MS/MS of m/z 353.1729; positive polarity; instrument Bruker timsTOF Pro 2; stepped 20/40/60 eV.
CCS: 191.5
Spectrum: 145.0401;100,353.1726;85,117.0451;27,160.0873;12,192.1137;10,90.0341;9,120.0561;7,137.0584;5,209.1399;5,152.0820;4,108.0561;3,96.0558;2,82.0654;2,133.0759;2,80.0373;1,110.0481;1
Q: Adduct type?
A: [M+H]+
Q: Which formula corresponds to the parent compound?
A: C18H20N6O2
Q: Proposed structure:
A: c1(C(=O)NCC2CC(OC)CN2c2ccncn2)ccc2[nH]ncc2c1
